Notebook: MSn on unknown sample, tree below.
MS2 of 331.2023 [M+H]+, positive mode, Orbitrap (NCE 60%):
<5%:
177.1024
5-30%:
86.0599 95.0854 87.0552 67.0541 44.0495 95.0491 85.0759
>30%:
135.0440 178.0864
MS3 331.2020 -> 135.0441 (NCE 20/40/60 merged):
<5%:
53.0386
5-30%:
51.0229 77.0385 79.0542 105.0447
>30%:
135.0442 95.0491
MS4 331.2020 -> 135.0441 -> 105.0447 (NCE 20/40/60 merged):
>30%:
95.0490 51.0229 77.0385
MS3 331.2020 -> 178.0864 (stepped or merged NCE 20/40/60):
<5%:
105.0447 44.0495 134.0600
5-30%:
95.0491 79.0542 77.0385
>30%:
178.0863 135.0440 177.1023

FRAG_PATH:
C19H27N2O3+ -(C11H20N2O)-> C8H7O2+
C19H27N2O3+ -(C9H15NO)-> C10H12NO2+
MolecularFormula: C19H26N2O3. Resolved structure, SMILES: CC(=O)N1CCN(C(=O)c2occ3c2CCC3)CC12CCCCC2.
